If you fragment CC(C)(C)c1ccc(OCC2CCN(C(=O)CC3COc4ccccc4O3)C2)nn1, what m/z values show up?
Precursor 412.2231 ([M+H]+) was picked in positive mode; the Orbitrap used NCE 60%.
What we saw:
"mz","intensity"
"42.034","0.02"
"55.054","0.12"
"56.049","0.19"
"67.054","0.03"
"82.065","0.02"
"84.081","1.00"
"135.044","0.18"
"150.091","0.03"
"153.102","0.12"
"207.149","0.03"
"236.176","0.03"
